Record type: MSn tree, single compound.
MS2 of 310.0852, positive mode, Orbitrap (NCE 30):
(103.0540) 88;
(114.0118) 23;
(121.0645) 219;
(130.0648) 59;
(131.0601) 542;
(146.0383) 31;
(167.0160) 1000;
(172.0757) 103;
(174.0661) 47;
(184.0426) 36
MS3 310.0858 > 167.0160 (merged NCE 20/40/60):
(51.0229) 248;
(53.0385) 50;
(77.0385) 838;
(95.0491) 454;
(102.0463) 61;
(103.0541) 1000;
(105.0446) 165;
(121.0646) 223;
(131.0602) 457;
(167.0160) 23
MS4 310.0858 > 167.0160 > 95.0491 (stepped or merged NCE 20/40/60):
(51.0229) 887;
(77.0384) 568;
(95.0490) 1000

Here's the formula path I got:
C13H16N3O4S+ -(C5H9N3O2)-> C8H7O2S+
Adduct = [M+H]+
Formula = C13H15N3O4S
Smiles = Cc1cc(C(=O)NCCc2ccc(S(N)(=O)=O)cc2)no1
